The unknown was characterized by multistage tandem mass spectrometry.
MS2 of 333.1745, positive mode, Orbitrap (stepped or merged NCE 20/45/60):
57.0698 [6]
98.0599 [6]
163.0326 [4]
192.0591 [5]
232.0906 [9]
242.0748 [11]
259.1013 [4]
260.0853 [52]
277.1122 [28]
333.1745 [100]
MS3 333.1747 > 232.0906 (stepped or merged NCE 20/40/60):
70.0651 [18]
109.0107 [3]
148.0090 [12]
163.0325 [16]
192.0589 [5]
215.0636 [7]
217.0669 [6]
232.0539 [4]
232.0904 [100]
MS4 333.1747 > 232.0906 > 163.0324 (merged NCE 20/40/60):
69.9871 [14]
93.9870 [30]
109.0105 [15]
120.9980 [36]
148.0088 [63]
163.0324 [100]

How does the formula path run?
C17H25N4OS+ -(C5H11NO)-> C12H14N3S+ -(C4H7N)-> C8H7N2S+
{"adduct": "[M+H]+", "formula": "C17H24N4OS", "name": "N-tert-butyl-1-{6-ethylthieno[2,3-d]pyrimidin-4-yl}pyrrolidine-3-carboxamide", "smiles": "CCc1cc2c(N3CCC(C(=O)NC(C)(C)C)C3)ncnc2s1"}
